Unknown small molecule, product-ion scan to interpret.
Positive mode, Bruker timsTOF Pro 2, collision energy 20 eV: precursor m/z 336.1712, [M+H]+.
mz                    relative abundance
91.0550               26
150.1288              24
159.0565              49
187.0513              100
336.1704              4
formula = C20H21N3O2
groups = amide, benzene ring
smiles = CC(C)N(Cc1ccccc1)C(=O)Cn1ncc2ccccc2c1=O
